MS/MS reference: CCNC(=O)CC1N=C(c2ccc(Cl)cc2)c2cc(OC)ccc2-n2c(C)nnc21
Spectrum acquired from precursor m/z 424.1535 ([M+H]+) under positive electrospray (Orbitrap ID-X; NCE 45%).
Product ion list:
109.051 58
137.015 57
270.068 201 C16H13ClNO+
285.079 284 C16H14ClN2O+
310.074 381 C17H13ClN3O+
311.082 166
323.095 64 C19H16ClN2O+
336.089 117 C19H15ClN3O+
337.085 999 C18H14ClN4O+
338.093 247
351.098 129
379.095 154 C20H16ClN4O2+
